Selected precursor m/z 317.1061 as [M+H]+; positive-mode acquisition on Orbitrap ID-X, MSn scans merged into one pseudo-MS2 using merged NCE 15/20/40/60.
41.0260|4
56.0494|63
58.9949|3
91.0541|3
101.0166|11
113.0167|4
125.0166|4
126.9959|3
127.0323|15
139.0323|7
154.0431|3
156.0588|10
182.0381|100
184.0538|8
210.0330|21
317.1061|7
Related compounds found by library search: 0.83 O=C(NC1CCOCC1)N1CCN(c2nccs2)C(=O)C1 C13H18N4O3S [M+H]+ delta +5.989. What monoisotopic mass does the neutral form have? 316.0994. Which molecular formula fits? C15H16N4O2S. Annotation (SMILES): C(=O)(Nc1ccccc1C)N1CCN(c2nccs2)C(=O)C1.
